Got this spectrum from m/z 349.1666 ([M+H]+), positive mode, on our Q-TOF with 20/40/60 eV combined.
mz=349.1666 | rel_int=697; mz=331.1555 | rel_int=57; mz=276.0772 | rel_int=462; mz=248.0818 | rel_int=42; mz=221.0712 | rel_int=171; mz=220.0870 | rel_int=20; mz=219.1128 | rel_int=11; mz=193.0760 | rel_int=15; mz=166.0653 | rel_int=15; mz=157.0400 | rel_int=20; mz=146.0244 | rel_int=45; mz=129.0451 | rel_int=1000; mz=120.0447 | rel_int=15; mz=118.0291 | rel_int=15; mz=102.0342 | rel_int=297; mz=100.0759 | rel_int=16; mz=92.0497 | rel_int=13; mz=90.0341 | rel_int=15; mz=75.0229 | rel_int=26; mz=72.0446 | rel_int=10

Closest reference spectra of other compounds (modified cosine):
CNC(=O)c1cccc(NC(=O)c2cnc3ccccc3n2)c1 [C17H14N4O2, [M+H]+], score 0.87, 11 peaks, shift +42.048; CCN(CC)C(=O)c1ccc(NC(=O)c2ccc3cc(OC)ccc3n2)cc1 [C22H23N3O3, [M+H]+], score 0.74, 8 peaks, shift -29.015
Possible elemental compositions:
C11H22FN8O2P (+1.7 ppm), C20H20N4O2 (+2.0 ppm), C10H27ClFN6O2P (-3.6 ppm), C15H21ClN8 (+4.5 ppm), C17H30ClO3P (-8.0 ppm); 63 CHNOPSFCl formulas within 10 ppm
Write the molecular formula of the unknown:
C20H20N4O2
Fragment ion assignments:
331.1555 C20H19N4O+, 276.0772 C16H10N3O2+, 146.0244 C8H4NO2+, 129.0451 C8H5N2+, 102.0342 C7H4N+
Degree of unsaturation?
13
Canonical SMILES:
c12ccccc1ncc(C(=O)Nc1cccc(C(=O)N(CC)CC)c1)n2
